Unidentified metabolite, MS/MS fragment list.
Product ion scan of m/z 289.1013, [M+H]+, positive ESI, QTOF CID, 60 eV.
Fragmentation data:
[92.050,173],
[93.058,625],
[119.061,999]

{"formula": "C15H16N2O2S", "groups": "aniline nitrogen, sulfonamide, benzene ring, pyridine", "smiles": "CCc1ccc(S(=O)(=O)N2CCc3cnccc32)cc1"}
